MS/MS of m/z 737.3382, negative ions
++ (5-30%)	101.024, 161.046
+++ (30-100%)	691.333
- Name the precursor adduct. [M+HCOO]-
- Determine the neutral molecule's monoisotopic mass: 692.3408
- What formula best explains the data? C36H52O13
- What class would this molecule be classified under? Steroids and steroid derivatives / Steroid lactones
- Substructure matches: alcohol; glycoside; steroid-type tetracycle
- Suggested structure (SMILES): CC1OC(OC2C(CO)OC(OC3C=C4CCC5C(CCC6(C)C(c7ccc(=O)oc7)CCC56O)C4(C)CC3)C(O)C2O)C(O)C(O)C1O
- Instrument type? Orbitrap ID-X
- Which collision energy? 20% (normalized)
